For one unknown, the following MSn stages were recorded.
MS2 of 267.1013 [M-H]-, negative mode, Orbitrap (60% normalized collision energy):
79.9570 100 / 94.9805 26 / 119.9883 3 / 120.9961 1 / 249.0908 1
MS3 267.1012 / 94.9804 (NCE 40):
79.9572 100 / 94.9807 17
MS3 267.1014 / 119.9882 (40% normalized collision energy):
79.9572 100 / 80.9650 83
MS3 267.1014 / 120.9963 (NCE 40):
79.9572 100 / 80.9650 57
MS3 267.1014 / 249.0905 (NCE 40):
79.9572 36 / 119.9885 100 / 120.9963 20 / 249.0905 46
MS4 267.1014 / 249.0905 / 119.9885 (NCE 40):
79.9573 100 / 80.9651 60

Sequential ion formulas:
C9H19N2O5S-, minus C8H16N2O2 gives CH3O3S-
C9H19N2O5S-, minus C6H15N2O2 gives C3H4O3S-
C9H19N2O5S-, minus C6H14N2O2 gives C3H5O3S-
C9H19N2O5S-, minus H2O gives C9H17N2O4S-, minus C6H13N2O gives C3H4O3S-
FORMULA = C9H20N2O5S
CLASS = Diazinanes / Piperazines
SMILES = C(C(O)CN1CCN(CCO)CC1)S(=O)(=O)O
NAME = HEPPSO
